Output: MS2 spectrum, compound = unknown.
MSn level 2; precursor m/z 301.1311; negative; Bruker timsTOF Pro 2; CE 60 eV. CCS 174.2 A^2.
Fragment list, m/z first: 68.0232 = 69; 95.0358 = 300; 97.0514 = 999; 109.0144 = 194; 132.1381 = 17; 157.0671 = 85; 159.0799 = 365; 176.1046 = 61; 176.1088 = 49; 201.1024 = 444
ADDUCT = [M-H]-
FORMULA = C15H18N4O3
GROUPS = carboxylic acid, amide, benzene ring
SMILES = Cc1ccc(CCC(=O)Nc2ncn(CC(=O)O)n2)c(C)c1
